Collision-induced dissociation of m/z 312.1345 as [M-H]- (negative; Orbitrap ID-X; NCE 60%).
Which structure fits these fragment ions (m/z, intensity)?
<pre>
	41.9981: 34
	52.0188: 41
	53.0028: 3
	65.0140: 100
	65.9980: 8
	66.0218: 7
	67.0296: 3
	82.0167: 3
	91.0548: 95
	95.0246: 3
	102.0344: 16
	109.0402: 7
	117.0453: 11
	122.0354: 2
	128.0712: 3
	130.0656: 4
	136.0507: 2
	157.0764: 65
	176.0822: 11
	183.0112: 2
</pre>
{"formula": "C17H19N3O3", "smiles": "c1(C(=O)N2CCCC(C(=O)O)C2)cnn(Cc2ccccc2)c1"}
